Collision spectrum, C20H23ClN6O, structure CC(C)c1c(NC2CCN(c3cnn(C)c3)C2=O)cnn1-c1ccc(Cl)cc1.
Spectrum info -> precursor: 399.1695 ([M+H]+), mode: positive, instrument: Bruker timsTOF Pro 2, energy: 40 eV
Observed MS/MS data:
Strong (over 30%): 262.111 [C14H17ClN3+]; 235.087 [C15H11N2O+]; 231.068 [C13H12ClN2+]; 220.064 [C11H11ClN3+]; 219.068 [C12H12ClN2+]; 184.100 [C12H12N2+]; 180.058; 164.083 [C8H10N3O+]; 138.011; 136.097; 110.072 [C5H8N3+]
